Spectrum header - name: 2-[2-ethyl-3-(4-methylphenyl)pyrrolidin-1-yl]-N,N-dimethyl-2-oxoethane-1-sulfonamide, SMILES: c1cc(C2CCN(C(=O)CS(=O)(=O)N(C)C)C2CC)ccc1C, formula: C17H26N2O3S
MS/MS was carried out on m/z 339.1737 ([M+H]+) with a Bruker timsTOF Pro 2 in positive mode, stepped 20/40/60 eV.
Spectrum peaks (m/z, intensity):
medium (5–30 %): 81.0708 [C6H9+], 91.0550 [C7H7+], 116.0626 [C9H8+], 117.0697 [C9H9+], 119.0862 [C9H11+], 129.0702 [C10H9+], 145.1010 [C11H13+], 159.1136, 188.1441 [C13H18N+], 202.1596 [C14H20N+], 214.1600 [C15H20N+], 216.1391 [C14H18NO+], 339.1745 [C17H27N2O3S+]
large (> 30 %): 105.0704 [C8H9+], 131.0861 [C10H11+], 173.1329 [C13H17+], 294.1166 [C15H20NO3S+]
Ion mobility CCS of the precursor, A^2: 182.8
